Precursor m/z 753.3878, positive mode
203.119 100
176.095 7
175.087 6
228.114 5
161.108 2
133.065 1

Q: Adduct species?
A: [2M+H]+
Q: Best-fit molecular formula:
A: C22H24N4O2
Q: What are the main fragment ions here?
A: 203.119 C12H15N2O+, 175.087 C10H11N2O+
Q: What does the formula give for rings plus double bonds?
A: 13
Q: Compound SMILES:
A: CC(=O)N1CCc2cc(NC(C)c3nnc(-c4ccc(C)c(C)c4)o3)ccc21
Q: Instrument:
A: Bruker timsTOF Pro 2
Q: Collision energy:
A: 60 eV
Q: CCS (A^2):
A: 278.9
